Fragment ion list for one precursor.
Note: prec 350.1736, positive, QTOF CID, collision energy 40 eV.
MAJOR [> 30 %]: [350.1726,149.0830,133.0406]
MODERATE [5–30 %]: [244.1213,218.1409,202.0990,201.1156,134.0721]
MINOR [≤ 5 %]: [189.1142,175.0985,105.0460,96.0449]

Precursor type [M+H]+; M(neutral) = 350.1736 - 1.0073 = 349.1663 Da.
Elemental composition C18H19N7O (+3.5 ppm, RDBE 13), picked from 47 formulas within 10 ppm.
The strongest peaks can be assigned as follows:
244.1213 C12H14N5O+, loss of C6H6N2
218.1409 C11H16N5+, loss of C7H4N2O
202.0990 C11H12N3O+, loss of C7H8N4
201.1156 C11H13N4+, loss of C7H7N3O
189.1142 C10H13N4+, loss of C8H7N3O
149.0830 C7H9N4+, loss of C11H11N3O
134.0721 C7H8N3+, loss of C11H12N4O
133.0406 C7H5N2O+, loss of C11H15N5
96.0449 C5H6NO+, loss of C13H14N6
All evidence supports C18H19N7O with the connectivity Cc1cn2nc(NC3CCN(C(=O)c4cc(C#N)cn4C)C3)ccc2n1.
